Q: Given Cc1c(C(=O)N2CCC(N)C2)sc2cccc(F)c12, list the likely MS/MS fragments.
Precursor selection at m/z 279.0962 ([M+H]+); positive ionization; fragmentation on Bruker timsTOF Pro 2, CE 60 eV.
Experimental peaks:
# Abundant (> 30 %)
145.0118,165.0182 [C9H6FS+]
# Less abundant (5–30 %)
101.0397,121.0457,133.0459,193.0129 [C10H6FOS+]
# Low abundance (≤ 5 %)
68.9802,75.0238,139.0022
CCS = 160.2
